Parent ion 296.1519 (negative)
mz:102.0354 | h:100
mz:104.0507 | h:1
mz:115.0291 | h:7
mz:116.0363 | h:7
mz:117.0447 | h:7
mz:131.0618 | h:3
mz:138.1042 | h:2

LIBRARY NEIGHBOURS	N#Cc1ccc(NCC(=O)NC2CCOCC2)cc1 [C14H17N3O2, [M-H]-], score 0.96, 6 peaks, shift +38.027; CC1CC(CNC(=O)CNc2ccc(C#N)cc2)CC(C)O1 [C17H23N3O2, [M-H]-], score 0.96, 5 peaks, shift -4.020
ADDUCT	[M-H]-
NEUTRAL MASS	297.1590
FORMULA	C16H19N5O
FRAGMENTS	117.0447 C7H5N2-, 115.0291 C7H3N2-, 102.0354 C7H4N-
SMILES	CC(C)C(NC(=O)CNc1ccc(C#N)cc1)c1ncc[nH]1
INSTRUMENT	Bruker timsTOF Pro 2
COLLISION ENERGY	60 eV
CCS	176.9
